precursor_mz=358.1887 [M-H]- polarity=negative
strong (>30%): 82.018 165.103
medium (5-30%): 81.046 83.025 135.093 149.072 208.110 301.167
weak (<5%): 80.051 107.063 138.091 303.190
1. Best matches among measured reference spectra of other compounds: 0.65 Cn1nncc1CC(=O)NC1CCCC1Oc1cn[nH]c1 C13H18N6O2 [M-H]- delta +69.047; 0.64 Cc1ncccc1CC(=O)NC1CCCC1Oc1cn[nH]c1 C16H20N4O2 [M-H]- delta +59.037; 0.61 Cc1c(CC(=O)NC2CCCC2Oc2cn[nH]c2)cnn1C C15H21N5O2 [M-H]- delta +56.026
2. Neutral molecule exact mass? 359.1957
3. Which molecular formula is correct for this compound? C18H25N5O3
4. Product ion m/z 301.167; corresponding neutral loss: C2H3NO
5. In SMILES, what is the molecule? Cc1c(C(=O)NC2CCCC2Oc2cn[nH]c2)cnn1C1CCOCC1
6. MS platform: Bruker timsTOF Pro 2
7. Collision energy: 40 eV
8. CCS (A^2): 189.1
